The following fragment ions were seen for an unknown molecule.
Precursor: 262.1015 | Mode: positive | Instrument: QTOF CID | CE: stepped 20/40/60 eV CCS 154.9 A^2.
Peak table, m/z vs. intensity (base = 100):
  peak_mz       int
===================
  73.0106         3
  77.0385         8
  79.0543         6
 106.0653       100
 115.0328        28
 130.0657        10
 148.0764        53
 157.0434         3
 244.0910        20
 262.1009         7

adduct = [M+H]+
formula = C13H15N3OS
groups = amide, aniline nitrogen, benzene ring, thiazole
name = N-(2-{[(5-methyl-1,3-thiazol-2-yl)amino]methyl}phenyl)acetamide
smiles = CC(=O)Nc1ccccc1CNc1ncc(C)s1
